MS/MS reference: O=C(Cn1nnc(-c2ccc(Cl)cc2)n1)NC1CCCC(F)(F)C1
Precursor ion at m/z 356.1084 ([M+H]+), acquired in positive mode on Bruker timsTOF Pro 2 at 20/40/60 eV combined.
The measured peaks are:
99.0609 16 C6H8F+
128.0874 18 C7H11FN+
138.0115 6
148.0940 7 C7H12F2N+
176.0892 23 C8H12F2NO+
313.0930 7
356.1098 100 C15H17ClF2N5O+
